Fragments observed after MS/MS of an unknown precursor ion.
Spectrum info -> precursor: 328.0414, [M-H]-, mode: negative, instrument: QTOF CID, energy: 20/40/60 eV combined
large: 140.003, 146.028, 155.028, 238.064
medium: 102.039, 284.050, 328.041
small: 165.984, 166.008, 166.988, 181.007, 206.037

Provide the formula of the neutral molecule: C14H16ClNO4S
What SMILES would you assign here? COc1ccc(Cl)cc1CC(=O)NC1(C(=O)O)CCSC1
So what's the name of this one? 3-[2-(5-chloro-2-methoxyphenyl)acetamido]thiolane-3-carboxylic acid
